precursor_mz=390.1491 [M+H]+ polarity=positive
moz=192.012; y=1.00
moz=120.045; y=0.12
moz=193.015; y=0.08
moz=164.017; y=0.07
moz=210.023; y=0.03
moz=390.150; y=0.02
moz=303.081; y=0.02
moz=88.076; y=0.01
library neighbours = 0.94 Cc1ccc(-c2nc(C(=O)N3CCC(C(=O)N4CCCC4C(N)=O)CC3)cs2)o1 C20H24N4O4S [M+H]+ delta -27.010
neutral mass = 389.1409
formula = C19H23N3O4S
groups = amide; morpholine; pyrrolidine; furan; thiazole
smiles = Cc1ccc(-c2nc(C(=O)N3CC(C)C(C(=O)N4CCOCC4)C3)cs2)o1
instrument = Bruker timsTOF Pro 2
collision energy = 40 eV
ccs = 191.2
